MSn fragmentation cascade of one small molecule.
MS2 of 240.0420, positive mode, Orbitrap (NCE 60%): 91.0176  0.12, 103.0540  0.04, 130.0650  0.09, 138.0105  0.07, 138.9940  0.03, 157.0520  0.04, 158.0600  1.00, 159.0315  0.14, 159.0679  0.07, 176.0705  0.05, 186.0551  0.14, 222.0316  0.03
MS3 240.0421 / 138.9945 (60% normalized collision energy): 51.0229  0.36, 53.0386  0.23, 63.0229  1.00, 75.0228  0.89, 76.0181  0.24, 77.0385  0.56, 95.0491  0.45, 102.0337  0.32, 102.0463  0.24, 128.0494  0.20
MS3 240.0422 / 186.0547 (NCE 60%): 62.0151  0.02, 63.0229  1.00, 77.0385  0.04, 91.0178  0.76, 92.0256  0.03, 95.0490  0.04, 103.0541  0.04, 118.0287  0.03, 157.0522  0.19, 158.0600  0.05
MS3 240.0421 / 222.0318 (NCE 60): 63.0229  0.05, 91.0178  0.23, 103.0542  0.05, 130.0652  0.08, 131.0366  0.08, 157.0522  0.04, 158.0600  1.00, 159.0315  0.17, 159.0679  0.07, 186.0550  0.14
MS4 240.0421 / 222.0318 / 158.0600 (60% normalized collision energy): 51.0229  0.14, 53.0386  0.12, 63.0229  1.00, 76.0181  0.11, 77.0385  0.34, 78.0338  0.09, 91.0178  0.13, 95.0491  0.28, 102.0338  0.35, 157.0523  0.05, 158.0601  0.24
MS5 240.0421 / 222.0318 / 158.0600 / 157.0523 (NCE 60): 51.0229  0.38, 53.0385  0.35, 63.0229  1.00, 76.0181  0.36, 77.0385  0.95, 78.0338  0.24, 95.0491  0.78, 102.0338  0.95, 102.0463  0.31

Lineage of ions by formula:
C11H11ClNO3+, minus C4H7NO2 gives C7H4ClO+
C11H11ClNO3+, minus ClH3O gives C11H8NO2+
C11H11ClNO3+, minus H2O gives C11H9ClNO2+, minus CHClO gives C10H8NO+, minus H gives C10H7NO+
adduct: [M+H]+
formula: C11H10ClNO3
smiles: O=C1CCCN1c1cc(C(=O)O)ccc1Cl
name: 4-chloro-3-(2-oxopyrrolidin-1-yl)benzoic Acid
